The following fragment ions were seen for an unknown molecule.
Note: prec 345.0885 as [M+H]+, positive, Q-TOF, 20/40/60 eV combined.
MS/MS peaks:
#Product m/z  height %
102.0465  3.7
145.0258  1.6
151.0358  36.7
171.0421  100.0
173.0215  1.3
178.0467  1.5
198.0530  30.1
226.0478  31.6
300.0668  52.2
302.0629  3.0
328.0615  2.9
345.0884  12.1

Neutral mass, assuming [M+H]+: 345.0885 - 1.0073 = 344.0812 Da.
Accurate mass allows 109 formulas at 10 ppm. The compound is C15H15F3N2O2S (+1.7 ppm, 8 rings plus double bonds).
My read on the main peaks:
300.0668 C14H13F3NOS+, loss of formamide (or NH3 + CO) (CH3NO)
226.0478 C11H7F3NO+, loss of C4H9NOS
198.0530 C10H7F3N+, loss of C5H9NO2S
Taken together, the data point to c1(-c2nc(CSC(CC)C(N)=O)co2)ccc(C(F)(F)F)cc1 (C15H15F3N2O2S).
Stereo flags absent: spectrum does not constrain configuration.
